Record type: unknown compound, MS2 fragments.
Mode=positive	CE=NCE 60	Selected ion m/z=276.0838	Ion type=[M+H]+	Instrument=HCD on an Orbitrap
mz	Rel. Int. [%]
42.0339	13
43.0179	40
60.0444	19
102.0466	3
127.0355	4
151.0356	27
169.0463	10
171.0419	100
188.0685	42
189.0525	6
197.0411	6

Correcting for [M+H]+, the parent compound comes out at 276.0838 - 1.0073 = 275.0765 Da.
16 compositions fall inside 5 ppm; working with C12H12F3NO3 (-1.5 ppm; RDBE 6).
Interpretation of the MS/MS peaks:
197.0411 C10H7F2O2+, loss of C2H6FNO
189.0525 C9H8F3O+, loss of C3H5NO2
188.0685 C9H9F3N+, loss of C3H4O3
171.0419 C9H6F3+, loss of C3H7NO3
169.0463 C9H7F2O+, loss of C3H6FNO2
151.0356 C9H5F2+, loss of C3H8FNO3
60.0444 C2H6NO+, loss of C10H7F3O2
43.0179 C2H3O+, loss of C10H10F3NO2
42.0339 C2H4N+, loss of C10H9F3O3
Substructure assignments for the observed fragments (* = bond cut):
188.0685 *NC(*)(C)c1cccc(C(F)(F)F)c1
171.0419 *C(*)(C)c1cccc(C(F)(F)F)c1
60.0444 *NC(C)=O
Record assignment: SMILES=c1(C(F)(F)F)cccc(C(C)(NC(C)=O)C(=O)O)c1; formula=C12H12F3NO3
Positional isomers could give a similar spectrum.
